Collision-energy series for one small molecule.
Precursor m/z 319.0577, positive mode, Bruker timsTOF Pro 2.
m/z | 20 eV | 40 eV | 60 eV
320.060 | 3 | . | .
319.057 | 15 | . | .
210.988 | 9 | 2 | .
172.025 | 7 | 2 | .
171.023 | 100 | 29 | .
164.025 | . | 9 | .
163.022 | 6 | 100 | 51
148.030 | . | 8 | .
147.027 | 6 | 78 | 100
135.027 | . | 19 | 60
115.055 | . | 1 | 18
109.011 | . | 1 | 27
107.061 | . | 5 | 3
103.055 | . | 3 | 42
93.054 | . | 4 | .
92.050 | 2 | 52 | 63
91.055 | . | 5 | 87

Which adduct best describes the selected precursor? [M+H]+
Annotate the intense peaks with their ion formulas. 147.027 C9H7S+; 135.027 C8H7S+; 92.050 C6H6N+
Proposed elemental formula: C15H14N2O2S2
Structure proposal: Cc1sc2ccccc2c1S(=O)(=O)NCc1ccccn1
